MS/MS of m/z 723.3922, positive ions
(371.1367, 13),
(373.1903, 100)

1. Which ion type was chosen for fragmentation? [2M+Na]+
2. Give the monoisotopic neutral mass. 350.2006
3. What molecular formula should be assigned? C19H27FN2O3
4. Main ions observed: 373.1903 C19H27FN2NaO3+
5. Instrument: Bruker timsTOF Pro 2
6. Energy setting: 40 eV
7. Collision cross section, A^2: 254.0
